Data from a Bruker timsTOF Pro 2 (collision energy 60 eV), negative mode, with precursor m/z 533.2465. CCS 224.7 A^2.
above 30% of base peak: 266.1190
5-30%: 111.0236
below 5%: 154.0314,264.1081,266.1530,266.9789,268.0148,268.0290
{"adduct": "[2M-H]-", "neutral_mass": "267.1271", "formula": "C14H18FNO3", "smiles": "c1cc(C(=O)NC2CCCCC2CO)cc(O)c1F"}
